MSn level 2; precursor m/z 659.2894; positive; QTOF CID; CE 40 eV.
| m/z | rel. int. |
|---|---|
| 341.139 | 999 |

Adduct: [2M+Na]+
Formula: C16H19FN4O2
